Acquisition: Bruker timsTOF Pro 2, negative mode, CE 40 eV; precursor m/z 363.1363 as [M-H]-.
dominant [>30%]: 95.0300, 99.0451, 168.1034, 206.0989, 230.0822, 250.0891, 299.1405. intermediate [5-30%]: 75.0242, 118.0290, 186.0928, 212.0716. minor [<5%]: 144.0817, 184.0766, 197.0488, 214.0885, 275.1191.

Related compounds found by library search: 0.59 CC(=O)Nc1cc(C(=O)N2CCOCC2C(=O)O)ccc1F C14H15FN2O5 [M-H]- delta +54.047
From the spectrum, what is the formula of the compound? C18H21FN2O5
Connectivity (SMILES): O=C(O)c1ccc(C(=O)N2CCCC(C(=O)N3CCOCC3)C2)c(F)c1
